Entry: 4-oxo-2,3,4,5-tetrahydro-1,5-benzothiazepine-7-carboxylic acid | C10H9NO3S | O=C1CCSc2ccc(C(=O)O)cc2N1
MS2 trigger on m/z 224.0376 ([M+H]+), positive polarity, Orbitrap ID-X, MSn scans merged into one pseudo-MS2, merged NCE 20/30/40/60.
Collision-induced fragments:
>30% | 152.0164 [C7H6NOS+],124.0214 [C6H6NS+],97.0106,55.0176 [C3H3O+],80.0493
5-30% | 142.0320 [C6H8NOS+],224.0380 [C10H10NO3S+],178.0322 [C9H8NOS+],53.0385,70.9949 [C3H3S+],63.0228,155.9747,44.9793 [CHS+],62.0182 [C2H6S+],90.0338 [C6H4N+]
